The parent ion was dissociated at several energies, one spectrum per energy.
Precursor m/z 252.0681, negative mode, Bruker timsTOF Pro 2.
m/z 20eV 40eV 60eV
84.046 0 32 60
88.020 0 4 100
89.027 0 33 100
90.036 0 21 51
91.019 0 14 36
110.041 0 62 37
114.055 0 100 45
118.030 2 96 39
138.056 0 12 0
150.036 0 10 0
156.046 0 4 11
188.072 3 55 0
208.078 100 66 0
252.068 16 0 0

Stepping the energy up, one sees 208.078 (C11H11FNO2-) lose its lead to 89.027 (C6H3N-).
1. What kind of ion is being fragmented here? [M-H]-
2. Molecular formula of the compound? C12H12FNO4
3. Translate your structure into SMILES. O=C(O)c1ccc(F)c(NC(=O)C2CCCO2)c1
4. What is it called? 4-fluoro-3-[(2S)-oxolane-2-amido]benzoic acid
